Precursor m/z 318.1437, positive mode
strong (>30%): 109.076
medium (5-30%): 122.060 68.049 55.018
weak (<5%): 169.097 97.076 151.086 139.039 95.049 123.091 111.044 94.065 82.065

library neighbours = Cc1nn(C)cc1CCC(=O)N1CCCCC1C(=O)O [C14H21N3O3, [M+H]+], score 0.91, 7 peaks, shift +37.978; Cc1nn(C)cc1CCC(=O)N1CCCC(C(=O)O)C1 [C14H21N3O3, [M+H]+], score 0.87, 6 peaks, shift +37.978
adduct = [M+H]+
neutral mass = 317.1376
candidate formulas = C11H19F4N3O3 (+0.5 ppm), C13H23ClF3NO2 (-1.6 ppm), C16H19N3O4 (-3.6 ppm); 18 CHNOPSFCl formulas within 5 ppm
formula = C16H19N3O4
fragments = 122.060 C7H8NO+, 109.076 C6H9N2+, 97.076 C5H9N2+, 68.049 C4H6N+, 55.018 C3H3O+
smiles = C(CC(=O)N1CCc2occc2C1C(=O)O)c1cn(C)nc1C
instrument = Orbitrap ID-X
collision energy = NCE 60%
